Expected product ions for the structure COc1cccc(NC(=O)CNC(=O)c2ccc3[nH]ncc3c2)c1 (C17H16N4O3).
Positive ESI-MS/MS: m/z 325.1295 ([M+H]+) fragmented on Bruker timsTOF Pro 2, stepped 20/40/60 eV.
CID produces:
145.0407 (999, C8H5N2O+), 174.0667 (420, C9H8N3O+), 124.0764 (349, C7H10NO+), 117.0455 (248, C7H5N2+), 325.1304 (172, C17H17N4O3+), 202.0614 (168, C10H8N3O2+), 118.0530 (135, C7H6N2+), 90.0346 (122, C6H4N+), 131.0613 (118, C8H7N2+), 119.0605 (35, C7H7N2+), 92.0505 (29, C6H6N+), 93.0575 (23, C6H7N+), 104.0496 (21, C7H6N+), 77.0389 (20, C6H5+)
Collision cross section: 197.2
